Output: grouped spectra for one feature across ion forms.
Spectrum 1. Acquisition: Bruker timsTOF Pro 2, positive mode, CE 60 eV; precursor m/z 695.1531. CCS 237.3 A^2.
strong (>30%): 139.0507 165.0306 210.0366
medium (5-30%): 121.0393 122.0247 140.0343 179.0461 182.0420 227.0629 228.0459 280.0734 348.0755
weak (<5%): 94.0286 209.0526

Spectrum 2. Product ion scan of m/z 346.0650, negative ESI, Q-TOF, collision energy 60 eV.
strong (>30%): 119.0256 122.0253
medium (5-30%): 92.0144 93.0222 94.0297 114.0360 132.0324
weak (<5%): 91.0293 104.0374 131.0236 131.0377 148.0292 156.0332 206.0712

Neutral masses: 347.0729 from 695.1531 as [2M+H]+; 347.0723 from 346.0650 as [M-H]-.
- Formula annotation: C16H11F2N3O4
- Main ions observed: from the [2M+H]+ precursor, 227.0629 C10H9F2N2O2+; 210.0366 C10H6F2NO2+; 209.0526 C10H7F2N2O+; 139.0507 C6H7N2O2+; 121.0393 C6H5N2O+
- Tentative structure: O=C(Nc1cc(-c2ccc(OC(F)F)cc2)no1)c1cc[nH]c(=O)c1
- Substance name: N-{3-[4-(difluoromethoxy)phenyl]-1,2-oxazol-5-yl}-2-oxo-1,2-dihydropyridine-4-carboxamide
